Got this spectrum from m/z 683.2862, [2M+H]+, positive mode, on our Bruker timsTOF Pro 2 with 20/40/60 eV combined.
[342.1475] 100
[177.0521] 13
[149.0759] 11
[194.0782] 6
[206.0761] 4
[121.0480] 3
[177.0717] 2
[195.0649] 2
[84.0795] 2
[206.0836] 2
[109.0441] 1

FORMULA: C16H16FN7O
PRECURSOR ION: C32H33F2N14O2+
FRAGMENTS: 342.1475 C16H17FN7O+, 177.0521 C6H5N6O+, 149.0759 C10H10F+
SMILES: Cc1nc(C(=O)N2CCCC2c2cccc(F)c2)nn1-c1nnc[nH]1
NAME: 3-[2-(3-fluorophenyl)pyrrolidine-1-carbonyl]-5-methyl-1-(4H-1,2,4-triazol-3-yl)-1H-1,2,4-triazole
